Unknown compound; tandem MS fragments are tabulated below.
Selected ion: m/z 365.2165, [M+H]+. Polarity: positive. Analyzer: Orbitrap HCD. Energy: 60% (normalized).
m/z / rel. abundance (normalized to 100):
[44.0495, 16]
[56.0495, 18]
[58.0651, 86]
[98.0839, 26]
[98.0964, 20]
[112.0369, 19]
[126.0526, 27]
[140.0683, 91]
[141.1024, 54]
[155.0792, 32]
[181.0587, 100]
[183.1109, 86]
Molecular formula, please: C16H27F3N4O2. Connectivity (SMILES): CC(=O)N1CCC(CNC(=O)N2CCCN(CC(F)(F)F)CC2)CC1.
